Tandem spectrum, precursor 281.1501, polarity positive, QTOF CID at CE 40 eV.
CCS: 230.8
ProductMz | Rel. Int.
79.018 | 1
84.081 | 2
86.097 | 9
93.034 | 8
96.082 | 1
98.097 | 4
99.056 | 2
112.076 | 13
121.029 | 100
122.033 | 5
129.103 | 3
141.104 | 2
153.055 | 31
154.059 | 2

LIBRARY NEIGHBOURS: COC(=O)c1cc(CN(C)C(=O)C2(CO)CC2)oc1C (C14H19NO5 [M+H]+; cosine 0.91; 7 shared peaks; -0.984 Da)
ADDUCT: [M+H]+
FORMULA: C14H20N2O4
PRECURSOR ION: C14H21N2O4+
FRAGMENTS: 153.055 C8H9O3+; 121.029 C7H5O2+; 112.076 C6H10NO+
SMILES: C=C(C)CN(C)C(=O)NCc1cc(C(=O)OC)c(C)o1
NAME: methyl 2-methyl-5-({[methyl(2-methylprop-2-en-1-yl)carbamoyl]amino}methyl)furan-3-carboxylate
